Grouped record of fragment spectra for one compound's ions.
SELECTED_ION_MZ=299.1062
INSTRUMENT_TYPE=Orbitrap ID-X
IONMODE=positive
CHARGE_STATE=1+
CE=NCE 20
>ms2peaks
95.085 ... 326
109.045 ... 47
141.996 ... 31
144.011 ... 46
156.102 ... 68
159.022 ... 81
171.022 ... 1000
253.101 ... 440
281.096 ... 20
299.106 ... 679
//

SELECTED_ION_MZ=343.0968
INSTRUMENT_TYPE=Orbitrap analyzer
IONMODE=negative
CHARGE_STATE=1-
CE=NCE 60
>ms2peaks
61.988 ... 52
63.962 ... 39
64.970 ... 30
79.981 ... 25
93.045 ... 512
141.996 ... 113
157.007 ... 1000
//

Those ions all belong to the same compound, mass 298.0989 from 299.1062 as [M+H]+; 298.0986 from 343.0968 as [M+HCOO]-.
Question: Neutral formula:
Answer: C13H18N2O4S
Question: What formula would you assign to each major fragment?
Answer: from the [M+H]+ precursor, 253.101 C12H17N2O2S+, 171.022 C6H7N2O2S+, 159.022 C5H7N2O2S+, 156.102 C8H14NO2+, 95.085 C7H11+
Question: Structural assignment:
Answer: O=C(O)C1CCC(CNS(=O)(=O)c2cccnc2)CC1
